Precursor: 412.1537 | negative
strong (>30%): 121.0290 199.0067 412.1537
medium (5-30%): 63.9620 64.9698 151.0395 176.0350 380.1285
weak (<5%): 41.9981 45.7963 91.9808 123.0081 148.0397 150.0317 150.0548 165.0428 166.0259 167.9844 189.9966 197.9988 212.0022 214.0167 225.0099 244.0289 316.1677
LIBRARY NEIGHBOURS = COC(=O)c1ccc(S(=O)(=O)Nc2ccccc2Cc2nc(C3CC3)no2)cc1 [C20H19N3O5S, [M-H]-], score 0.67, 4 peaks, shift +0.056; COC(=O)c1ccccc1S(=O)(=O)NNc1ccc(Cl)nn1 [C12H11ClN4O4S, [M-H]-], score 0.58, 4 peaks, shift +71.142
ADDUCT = [M-H]-
FORMULA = C18H27N3O6S
NEUTRAL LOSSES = CH4O (methanol) to 380.1285
SMILES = COC(=O)c1ccc(OC)c(S(=O)(=O)NCC2CCN(C(=O)N(C)C)CC2)c1
INSTRUMENT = Orbitrap ID-X
COLLISION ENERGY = NCE 20/45/60 merged
